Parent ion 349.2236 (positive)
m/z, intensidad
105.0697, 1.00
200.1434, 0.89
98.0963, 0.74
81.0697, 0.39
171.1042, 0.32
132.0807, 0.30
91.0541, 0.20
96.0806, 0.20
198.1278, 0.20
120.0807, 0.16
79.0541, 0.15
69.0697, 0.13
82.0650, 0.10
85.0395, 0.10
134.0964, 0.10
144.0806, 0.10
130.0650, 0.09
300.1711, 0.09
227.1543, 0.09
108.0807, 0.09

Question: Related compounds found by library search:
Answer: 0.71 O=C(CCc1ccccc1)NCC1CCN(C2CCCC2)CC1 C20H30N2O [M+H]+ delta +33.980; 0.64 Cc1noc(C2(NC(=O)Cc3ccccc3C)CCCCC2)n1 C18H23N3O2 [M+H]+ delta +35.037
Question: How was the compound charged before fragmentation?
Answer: [M+H]+
Question: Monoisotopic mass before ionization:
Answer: 348.2161
Question: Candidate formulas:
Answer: C18H28N4O3 (+0.5 ppm), C18H36O2S2 (+1.9 ppm), C12H29N8O2P (+3.5 ppm); 12 CHNOPSFCl formulas within 5 ppm
Question: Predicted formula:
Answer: C18H28N4O3
Question: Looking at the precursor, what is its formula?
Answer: C18H29N4O3+
Question: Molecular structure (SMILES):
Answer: C(=O)(NC)NCC(=O)NCC1CCN(CC(O)c2ccccc2)CC1
Question: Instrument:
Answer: Orbitrap ID-X
Question: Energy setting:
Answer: NCE 60
